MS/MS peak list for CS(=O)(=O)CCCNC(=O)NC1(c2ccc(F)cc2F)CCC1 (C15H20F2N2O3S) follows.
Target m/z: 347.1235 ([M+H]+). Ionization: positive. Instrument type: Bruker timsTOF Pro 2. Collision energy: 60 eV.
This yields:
Product m/z|Height
99.0235|3
107.0300|2
119.0299|13
121.0324|14
127.0363|100
139.0359|27
146.0533|2
147.0359|3
147.0609|3
152.0433|5
165.0517|2
167.0669|6
Collision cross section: 173.7
